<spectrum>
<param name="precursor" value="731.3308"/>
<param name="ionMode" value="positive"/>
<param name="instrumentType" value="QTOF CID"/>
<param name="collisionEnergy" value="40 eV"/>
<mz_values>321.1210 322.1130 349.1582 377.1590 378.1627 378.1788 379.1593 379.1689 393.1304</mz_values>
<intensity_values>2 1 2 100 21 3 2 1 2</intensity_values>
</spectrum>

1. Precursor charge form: [2M+Na]+
2. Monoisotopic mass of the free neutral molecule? 354.1692
3. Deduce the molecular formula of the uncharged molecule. C19H22N4O3
4. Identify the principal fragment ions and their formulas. 377.1590 C19H22N4NaO3+
5. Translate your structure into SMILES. O=C(c1cccc2c1OCCO2)N1CCCC1Cn1cc(C2CC2)nn1
